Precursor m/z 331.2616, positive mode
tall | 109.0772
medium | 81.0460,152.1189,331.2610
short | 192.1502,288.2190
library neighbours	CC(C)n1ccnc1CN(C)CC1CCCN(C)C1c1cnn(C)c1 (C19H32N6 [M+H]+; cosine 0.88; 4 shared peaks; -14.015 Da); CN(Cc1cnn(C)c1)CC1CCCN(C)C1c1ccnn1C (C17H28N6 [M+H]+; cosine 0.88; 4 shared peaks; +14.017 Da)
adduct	[M+H]+
formula	C18H30N6
fragments	288.2190 C16H26N5+; 152.1189 C8H14N3+; 109.0772 C6H9N2+; 81.0460 C4H5N2+
smiles	CCn1cc(CN(C)CC2CCCN(C)C2c2ccnn2C)cn1
instrument	Bruker timsTOF Pro 2
collision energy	stepped 20/40/60 eV
